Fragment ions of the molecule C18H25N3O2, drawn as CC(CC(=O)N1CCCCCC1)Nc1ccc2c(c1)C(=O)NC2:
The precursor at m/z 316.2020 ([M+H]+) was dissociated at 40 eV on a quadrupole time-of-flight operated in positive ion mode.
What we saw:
+++ [30-100%]: 175.0872 [C10H11N2O+] 142.1231 [C8H16NO+]
++ [5-30%]: 132.0812 [C9H10N+] 126.0918 [C7H12NO+] 100.1124 [C6H14N+] 146.0604 [C9H8NO+]
+ [0-5%]: 105.0704 83.0857 [C6H11+] 168.1388 [C10H18NO+] 98.0967 [C6H12N+]
Ion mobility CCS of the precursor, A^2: 180.9
